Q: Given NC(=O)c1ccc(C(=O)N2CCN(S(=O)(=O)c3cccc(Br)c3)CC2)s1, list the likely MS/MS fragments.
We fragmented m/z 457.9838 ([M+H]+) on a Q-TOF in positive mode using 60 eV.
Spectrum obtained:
m/z;INTENSITY (%)
110.9899;100
153.9959;63
82.9954;7
Collision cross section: 199.2
